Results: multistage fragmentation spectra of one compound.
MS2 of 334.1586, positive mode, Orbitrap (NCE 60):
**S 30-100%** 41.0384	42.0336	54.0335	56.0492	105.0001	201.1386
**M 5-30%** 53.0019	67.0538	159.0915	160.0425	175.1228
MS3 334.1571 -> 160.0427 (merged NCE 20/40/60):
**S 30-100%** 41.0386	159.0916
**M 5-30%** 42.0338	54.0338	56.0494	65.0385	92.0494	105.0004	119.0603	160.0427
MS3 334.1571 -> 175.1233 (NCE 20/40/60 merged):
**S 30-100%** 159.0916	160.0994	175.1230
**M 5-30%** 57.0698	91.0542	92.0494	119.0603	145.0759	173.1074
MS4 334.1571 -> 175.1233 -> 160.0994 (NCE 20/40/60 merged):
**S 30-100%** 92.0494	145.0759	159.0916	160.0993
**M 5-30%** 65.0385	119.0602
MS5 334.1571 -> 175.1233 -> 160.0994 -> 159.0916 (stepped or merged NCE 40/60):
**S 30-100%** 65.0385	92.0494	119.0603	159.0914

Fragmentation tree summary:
C17H24N3O2S+ -(C11H14N2)-> C6H10NO2S+
C17H24N3O2S+ -(C6H9NO2S)-> C11H15N2+ -(CH3)-> C10H12N2+ -(H)-> C10H11N2+
ADDUCT: [M+H]+
FORMULA: C17H23N3O2S
NAME: 2-tert-butyl-1-[1-(cyclopropanesulfonyl)azetidin-3-yl]-1H-1,3-benzodiazole
SMILES: CC(C)(C)c1nc2ccccc2n1C1CN(S(=O)(=O)C2CC2)C1
